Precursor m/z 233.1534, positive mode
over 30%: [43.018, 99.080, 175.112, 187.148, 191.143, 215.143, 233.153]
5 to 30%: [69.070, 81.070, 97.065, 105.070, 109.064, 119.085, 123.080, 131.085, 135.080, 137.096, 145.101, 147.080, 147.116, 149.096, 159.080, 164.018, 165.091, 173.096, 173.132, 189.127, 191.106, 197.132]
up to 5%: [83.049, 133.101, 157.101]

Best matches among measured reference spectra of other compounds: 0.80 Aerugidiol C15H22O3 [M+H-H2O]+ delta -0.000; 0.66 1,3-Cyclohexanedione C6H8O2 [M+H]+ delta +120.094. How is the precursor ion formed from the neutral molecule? [M+H-H2O]+. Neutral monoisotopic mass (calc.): 250.1569. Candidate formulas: C13H24F2S (0.0 ppm), C15H22O3 (-0.8 ppm), C10H23ClN4O (+2.6 ppm), C9H23N4O2P (+3.3 ppm), C8H22N6OS (-3.6 ppm). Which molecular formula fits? C15H22O3. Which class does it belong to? Prenol lipids. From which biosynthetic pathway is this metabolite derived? Terpenoids; Sesquiterpenoids; Guaiane sesquiterpenoids. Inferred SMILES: CC1=CC(=O)C(=C(C)C)CC2(O)C1CCC2(C)O. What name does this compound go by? Procurcumadiol. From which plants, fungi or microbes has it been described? Curcuma phaeocaulis, Curcuma longa. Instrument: Orbitrap ID-X. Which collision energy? NCE 20%.
